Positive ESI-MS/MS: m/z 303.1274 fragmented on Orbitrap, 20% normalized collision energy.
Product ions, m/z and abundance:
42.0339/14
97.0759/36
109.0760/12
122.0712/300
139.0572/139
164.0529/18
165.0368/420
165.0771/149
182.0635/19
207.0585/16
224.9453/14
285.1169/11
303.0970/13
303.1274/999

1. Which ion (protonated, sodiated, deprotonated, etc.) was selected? [M+H]+
2. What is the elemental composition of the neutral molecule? C15H18N4OS
3. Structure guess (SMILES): Cc1nn(C)cc1C=NNC(=O)c1csc2c1CCCC2
